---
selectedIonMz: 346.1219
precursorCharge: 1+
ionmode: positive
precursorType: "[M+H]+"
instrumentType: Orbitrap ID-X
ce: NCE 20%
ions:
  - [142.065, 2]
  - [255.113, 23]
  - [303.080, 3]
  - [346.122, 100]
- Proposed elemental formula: C17H19N3O3S
- Best-matching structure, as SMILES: Cc1ccc(C(=O)N2CCc3ccc(S(=O)(=O)N(C)C)cc32)cn1
